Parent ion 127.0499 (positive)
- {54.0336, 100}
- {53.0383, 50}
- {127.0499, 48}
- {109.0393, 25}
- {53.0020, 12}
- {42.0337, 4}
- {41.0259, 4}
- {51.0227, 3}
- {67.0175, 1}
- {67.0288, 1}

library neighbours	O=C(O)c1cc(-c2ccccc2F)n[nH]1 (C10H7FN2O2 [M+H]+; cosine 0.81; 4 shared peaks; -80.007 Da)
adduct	[M+H]+
formula	C5H6N2O2
fragments	109.0393 C5H5N2O+
smiles	Cc1cc(C(=O)O)n[nH]1
instrument	Orbitrap ID-X
collision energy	NCE 60%
